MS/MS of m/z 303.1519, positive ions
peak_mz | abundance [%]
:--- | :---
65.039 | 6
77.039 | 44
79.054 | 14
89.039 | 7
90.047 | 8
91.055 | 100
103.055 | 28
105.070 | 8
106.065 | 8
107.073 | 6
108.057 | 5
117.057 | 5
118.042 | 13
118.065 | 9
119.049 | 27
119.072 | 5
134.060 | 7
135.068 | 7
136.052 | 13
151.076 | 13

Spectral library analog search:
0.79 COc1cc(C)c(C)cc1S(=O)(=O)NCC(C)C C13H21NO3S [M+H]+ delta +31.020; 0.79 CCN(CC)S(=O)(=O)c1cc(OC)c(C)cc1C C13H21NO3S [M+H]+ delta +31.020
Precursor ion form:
[M+H]+
Neutral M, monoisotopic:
302.1442
Which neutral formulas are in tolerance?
C15H24FO3P (-0.3 ppm), C14H20F2N2O3 (+1.4 ppm), C11H25Cl2FN4 (+2.0 ppm), C8H21F2N6O2P (+4.8 ppm), C16H27ClOS (-8.2 ppm); 33 CHNOPSFCl formulas within 10 ppm
What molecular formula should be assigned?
C14H20F2N2O3
Functional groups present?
methoxy; urea; benzene ring
Proper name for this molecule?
1-{2-[3-(difluoromethoxy)-4-methoxyphenyl]ethyl}-3-propylurea
Canonical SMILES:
CCCNC(=O)NCCc1ccc(OC)c(OC(F)F)c1
MS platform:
Bruker timsTOF Pro 2
Which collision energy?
60 eV
CCS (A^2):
163.6
